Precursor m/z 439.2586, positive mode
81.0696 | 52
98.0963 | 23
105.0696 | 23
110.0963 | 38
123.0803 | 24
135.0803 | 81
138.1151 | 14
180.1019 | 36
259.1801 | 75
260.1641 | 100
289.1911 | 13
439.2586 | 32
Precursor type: [M+H]+
Candidate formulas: C18H35F5N2O4 (-0.9 ppm), C26H34N2O4 (-1.2 ppm), C20H39ClN2O6 (+3.8 ppm); 42 CHNOPSFCl formulas within 5 ppm
Empirical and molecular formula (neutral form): C26H34N2O4
Top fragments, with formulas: 260.1641 C16H22NO2+; 259.1801 C16H23N2O+; 135.0803 C9H11O+
From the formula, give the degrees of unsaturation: 11
What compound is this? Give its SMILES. Cc1ccc(C)c(OCC(=O)NC2CCCCC2NC(=O)COc2cc(C)ccc2C)c1
MS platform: Orbitrap ID-X
Energy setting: merged NCE 20/30/60
